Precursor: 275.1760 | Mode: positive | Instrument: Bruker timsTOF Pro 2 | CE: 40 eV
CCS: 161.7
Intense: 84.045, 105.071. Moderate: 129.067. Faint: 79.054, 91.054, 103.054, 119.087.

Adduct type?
[M+H]+
Formulas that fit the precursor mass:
C16H22N2O2 (+2.2 ppm), C14H27O3P (-3.9 ppm), C9H19FN8O (+7.8 ppm); 8 CHNOPSFCl formulas within 10 ppm
Elemental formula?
C16H22N2O2
Annotated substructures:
amide, lactam, benzene ring
Give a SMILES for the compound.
Cc1ccccc1CC(C)(C)NC(=O)C1CCC(=O)N1
